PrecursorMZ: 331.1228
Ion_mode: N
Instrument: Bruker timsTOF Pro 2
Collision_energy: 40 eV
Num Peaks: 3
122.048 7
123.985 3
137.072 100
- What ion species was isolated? [M-H]-
- Neutral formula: C16H20N4O2S
- Which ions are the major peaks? 137.072 C7H9N2O-, 122.048 C6H6N2O-
- Give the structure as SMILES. CN(C)c1ncccc1OC1CCN(C(=O)Nc2ccsc2)C1
